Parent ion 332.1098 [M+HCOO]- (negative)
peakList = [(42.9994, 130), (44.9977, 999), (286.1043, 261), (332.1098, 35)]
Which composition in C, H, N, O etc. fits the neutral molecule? C18H14BNO2. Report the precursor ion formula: C19H15BNO4-. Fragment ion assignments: 286.1043 C18H13BNO2-; 42.9994 BO2-. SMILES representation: c1cccc2c1c1ccccc1n2-c1ccc(B(O)O)cc1. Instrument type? Orbitrap ID-X. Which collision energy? merged NCE 15/20/60.
